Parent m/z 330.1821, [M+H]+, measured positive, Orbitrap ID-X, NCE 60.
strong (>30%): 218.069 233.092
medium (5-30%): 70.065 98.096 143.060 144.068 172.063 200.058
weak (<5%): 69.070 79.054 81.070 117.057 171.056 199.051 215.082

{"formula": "C18H23N3O3", "smiles": "COc1ccc(C)cc1-n1cnc(C(=O)N2CCCC2(C)CO)c1"}
